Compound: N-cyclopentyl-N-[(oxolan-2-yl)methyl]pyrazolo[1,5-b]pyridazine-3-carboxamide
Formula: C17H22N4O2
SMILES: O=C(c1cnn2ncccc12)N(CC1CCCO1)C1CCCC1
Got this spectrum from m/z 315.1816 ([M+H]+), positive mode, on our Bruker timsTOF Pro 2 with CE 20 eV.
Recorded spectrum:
128.071[40] "C6H10NO2+"
146.036[1000] "C7H4N3O+"
196.134[75] "C11H18NO2+"
247.120[346] "C12H15N4O2+"
315.182[792] "C17H23N4O2+"
